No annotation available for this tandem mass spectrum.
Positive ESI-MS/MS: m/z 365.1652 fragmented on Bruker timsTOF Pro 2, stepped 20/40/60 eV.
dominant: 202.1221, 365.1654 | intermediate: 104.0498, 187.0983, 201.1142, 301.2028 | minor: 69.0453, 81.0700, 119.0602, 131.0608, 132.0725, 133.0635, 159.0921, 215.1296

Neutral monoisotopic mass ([M+H]+): 365.1652 - 1.0073 = 364.1579 Da
76 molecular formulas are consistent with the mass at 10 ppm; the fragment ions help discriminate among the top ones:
C17H22ClFN6 +0.2 ppm, 97%
C25H20N2O +1.0 ppm, 96%
C17H24N4O3S +2.8 ppm, 100%
C15H21FN8S -4.0 ppm, 97%
C18H17FN8 +5.2 ppm, 96%
The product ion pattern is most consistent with C17H24N4O3S (mass error +2.8 ppm, RDBE 8).
Fragment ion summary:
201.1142 C11H13N4+, loss of C6H12O3S
187.0983 C10H11N4+, loss of C7H14O3S
Possible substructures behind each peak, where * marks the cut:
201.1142 *Nc1ccccc1-c1nc(C(C)C)n[nH]1
Assigned: 1-(oxan-2-yl)-N-{2-[3-(propan-2-yl)-1H-1,2,4-triazol-5-yl]phenyl}methanesulfonamide / C17H24N4O3S / CC(C)c1n[nH]c(-c2ccccc2NS(=O)(=O)CC2CCCCO2)n1
